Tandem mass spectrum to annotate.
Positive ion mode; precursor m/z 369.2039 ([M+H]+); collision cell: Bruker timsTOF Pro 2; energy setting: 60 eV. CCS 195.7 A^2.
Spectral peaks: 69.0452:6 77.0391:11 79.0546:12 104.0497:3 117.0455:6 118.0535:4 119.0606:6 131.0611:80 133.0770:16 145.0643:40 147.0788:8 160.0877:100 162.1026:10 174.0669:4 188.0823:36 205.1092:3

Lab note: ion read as [M+H]+, so M = 369.2039 - 1.0073 = 368.1966 Da.
54 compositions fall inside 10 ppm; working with C19H24N6O2 (+1.5 ppm; RDBE 11).
Observed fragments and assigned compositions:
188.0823 C10H10N3O+, loss of C9H15N3O
162.1026 C9H12N3+, loss of C10H13N3O2
160.0877 C9H10N3+, loss of C10H15N3O2
133.0770 C8H9N2+, loss of C11H16N4O2
131.0611 C8H7N2+, loss of C11H18N4O2
119.0606 C7H7N2+, loss of C12H18N4O2
79.0546 C6H7+, loss of C13H18N6O2
77.0391 C6H5+, loss of C13H20N6O2; phenyl
69.0452 C3H5N2+, loss of C16H20N4O2
Bond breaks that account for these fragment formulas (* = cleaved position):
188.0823 *C(=O)c1ccc2[nH]c(N(C)C)nc2c1
162.1026 *c1ccc2[nH]c(N(C)C)nc2c1
160.0877 *c1ccc2[nH]c(N(C)C)nc2c1
69.0452 *n1cccn1
The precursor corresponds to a C19H24N6O2 species with structure CN(C)c1nc2cc(C(=O)NC3CC(Cn4cccn4)CC3O)ccc2[nH]1.
